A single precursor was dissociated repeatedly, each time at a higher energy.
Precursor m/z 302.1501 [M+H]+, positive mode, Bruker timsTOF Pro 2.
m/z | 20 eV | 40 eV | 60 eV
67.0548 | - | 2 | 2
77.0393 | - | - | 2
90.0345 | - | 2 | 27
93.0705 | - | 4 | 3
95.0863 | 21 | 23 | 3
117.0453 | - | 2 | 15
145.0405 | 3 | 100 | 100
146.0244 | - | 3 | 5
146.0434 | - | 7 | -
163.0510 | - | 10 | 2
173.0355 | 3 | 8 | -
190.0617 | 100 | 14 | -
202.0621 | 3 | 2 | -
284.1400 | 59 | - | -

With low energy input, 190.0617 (C9H8N3O2+) is the prominent product ion; with high energy input, 145.0405 (C8H5N2O+) is.
Suggest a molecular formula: C16H19N3O3. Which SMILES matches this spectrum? O=C(NCC1(O)CCCCC1)c1nc2ccccc2c(=O)[nH]1.
